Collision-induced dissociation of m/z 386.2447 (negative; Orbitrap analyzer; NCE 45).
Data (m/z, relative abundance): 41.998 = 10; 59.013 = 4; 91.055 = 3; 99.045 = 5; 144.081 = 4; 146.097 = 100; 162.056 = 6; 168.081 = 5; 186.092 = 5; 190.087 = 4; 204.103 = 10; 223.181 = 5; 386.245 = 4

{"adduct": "[M-H]-", "neutral_mass": "387.2522", "fragments": "204.103 C12H14NO2-, 146.097 C10H12N-, 41.998 CNO-", "formula": "C22H33N3O3", "groups": "amide, lactam, secondary amine, benzene ring, piperidine, morpholine", "smiles": "CC1OCC(=O)N(Cc2ccccc2)C1C(=O)NC1CC(C)(C)NC(C)(C)C1"}
